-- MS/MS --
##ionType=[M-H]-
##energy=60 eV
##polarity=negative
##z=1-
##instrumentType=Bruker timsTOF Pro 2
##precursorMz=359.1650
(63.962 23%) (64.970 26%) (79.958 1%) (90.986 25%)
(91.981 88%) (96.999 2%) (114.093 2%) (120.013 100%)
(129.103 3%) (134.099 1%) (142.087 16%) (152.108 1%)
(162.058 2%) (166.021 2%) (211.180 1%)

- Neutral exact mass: 360.1719
- What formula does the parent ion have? C16H27N2O5S-
- Composition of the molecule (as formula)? C16H28N2O5S
- Canonical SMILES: CCCCC(C(=O)N1CC(C)C(C)(C(=O)O)C1)N1CCCS1(=O)=O
